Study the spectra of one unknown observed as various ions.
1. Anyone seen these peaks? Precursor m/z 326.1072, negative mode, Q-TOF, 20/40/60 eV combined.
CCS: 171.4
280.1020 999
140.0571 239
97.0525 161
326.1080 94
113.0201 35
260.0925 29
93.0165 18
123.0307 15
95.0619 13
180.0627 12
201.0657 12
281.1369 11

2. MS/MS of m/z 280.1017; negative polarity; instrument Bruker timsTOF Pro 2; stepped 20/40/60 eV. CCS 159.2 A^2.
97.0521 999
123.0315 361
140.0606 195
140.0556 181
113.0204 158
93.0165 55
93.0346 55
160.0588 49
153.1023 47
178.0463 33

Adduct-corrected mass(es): 281.1090 from 326.1072 as [M+HCOO]-; 281.1090 from 280.1017 as [M-H]-.
{"formula": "C12H13F2N5O", "fragments": "from the [M+HCOO]- precursor, 280.1020 C12H12F2N5O-; 140.0571 C4H6N5O-; 113.0201 C6H3F2-; 97.0525 C3H5N4-", "smiles": "CC(c1ccc(F)c(F)c1)n1cc(CNC(N)=O)nn1"}
